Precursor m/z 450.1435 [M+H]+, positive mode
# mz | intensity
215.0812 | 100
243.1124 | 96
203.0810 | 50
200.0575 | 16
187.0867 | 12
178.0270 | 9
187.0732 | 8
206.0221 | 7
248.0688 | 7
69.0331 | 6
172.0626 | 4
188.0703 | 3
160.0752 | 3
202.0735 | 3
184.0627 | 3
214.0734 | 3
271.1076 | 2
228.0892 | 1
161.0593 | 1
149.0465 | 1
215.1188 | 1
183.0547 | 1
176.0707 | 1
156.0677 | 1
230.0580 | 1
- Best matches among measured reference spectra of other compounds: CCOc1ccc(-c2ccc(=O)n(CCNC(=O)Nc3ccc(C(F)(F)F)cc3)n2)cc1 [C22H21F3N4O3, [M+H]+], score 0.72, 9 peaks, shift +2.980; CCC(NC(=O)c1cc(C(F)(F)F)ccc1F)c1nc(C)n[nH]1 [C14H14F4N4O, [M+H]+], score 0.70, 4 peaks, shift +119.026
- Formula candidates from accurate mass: C22H19F4N3O3 (-0.1 ppm), C21H30Cl2FNO2S (+0.9 ppm), C16H29F2NO7S2 (+1.9 ppm), C19H20F5N3O4 (-2.6 ppm); 120 CHNOPSFCl formulas within 5 ppm
- What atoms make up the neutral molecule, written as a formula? C22H19F4N3O3
- What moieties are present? amide, methoxy, benzene ring, trifluoromethyl, aryl fluoride
- Canonical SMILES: COc1ccc(-c2ccc(=O)n(CCCC(=O)Nc3ccc(F)c(C(F)(F)F)c3)n2)cc1
- Instrument: Orbitrap ID-X
- CE: NCE 60
